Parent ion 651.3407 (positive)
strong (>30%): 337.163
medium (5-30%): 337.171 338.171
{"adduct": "[2M+Na]+", "formula": "C17H22N4O2", "smiles": "CCn1cc(CN(C)C(=O)C2NCCOc3ccccc32)cn1", "instrument": "Bruker timsTOF Pro 2", "collision_energy": "40 eV", "ccs": "250.5"}
